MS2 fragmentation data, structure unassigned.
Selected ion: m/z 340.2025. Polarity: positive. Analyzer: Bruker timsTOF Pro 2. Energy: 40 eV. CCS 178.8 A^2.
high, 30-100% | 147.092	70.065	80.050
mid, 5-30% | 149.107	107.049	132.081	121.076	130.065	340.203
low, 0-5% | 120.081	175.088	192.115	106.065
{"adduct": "[M+H]+", "neutral_mass": "339.1947", "precursor_ion": "C20H26N3O2+", "fragments": "149.107 C9H13N2+; 147.092 C9H11N2+; 107.049 C7H7O+; 80.050 C5H6N+; 70.065 C4H8N+", "diagnostic_ions": "107.049 = hydroxybenzyl; 70.065 = pyrrolinium (proline/pyrrolidine immonium)", "formula": "C20H25N3O2", "rdbe": "10", "groups": "phenol, urea, benzene ring, pyridine, pyrrolidine", "smiles": "CC(CCc1ccc(O)cc1)NC(=O)N1CCCC1c1ccncc1"}
